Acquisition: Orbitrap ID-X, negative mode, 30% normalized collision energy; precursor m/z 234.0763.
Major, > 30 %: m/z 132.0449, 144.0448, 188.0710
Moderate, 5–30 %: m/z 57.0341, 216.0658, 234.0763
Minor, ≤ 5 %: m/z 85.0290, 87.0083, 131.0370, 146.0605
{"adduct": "[M-H]-", "formula": "C12H13NO4", "precursor_ion": "C12H12NO4-", "neutral_losses": "H2O (water) to 216.0658; CH2O2 (formic acid (or H2O + CO)) to 188.0710", "smiles": "CC(O)(CN1Cc2ccccc2C1=O)C(=O)O"}
